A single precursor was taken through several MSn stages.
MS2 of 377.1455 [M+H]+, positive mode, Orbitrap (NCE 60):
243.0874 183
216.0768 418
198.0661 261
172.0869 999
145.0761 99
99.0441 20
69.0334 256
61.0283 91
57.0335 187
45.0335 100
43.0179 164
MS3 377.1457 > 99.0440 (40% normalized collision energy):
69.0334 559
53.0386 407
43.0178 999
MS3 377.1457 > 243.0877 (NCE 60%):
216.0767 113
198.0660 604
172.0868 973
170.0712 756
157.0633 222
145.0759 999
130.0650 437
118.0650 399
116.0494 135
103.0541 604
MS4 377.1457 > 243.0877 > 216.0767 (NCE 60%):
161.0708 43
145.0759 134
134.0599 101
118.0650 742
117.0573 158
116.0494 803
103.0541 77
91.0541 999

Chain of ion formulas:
C17H21N4O6+ -(C12H14N4O4)-> C5H7O2+
C17H21N4O6+ -(C5H10O4)-> C12H11N4O2+ -(CHN)-> C11H10N3O2+
{"formula": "C17H20N4O6", "smiles": "c1c(C)c(C)cc2nc3c(=O)[nH]c(=O)nc-3n(CC(O)C(O)C(O)CO)c12", "name": "riboflavin", "reported_from": "Eremothecium gossypii, Homo sapiens and others"}
